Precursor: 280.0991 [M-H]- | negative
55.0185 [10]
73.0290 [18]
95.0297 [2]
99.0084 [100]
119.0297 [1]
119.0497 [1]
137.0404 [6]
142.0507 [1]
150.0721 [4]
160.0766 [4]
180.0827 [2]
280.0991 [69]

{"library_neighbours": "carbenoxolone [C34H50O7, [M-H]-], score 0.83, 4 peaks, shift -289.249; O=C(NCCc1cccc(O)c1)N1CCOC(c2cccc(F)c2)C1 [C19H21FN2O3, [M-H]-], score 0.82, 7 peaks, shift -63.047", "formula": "C14H16FNO4", "fragments": "160.0766 C10H10NO-; 150.0721 C9H9FN-; 137.0404 C8H6FO-; 99.0084 C4H3O3-; 73.0290 C3H5O2-; 55.0185 C3H3O-", "rdbe": "7", "smiles": "O=C(O)CCC(=O)N1CCOC(c2ccc(F)cc2)C1", "instrument": "Orbitrap ID-X", "collision_energy": "merged NCE 20/30/45/60"}
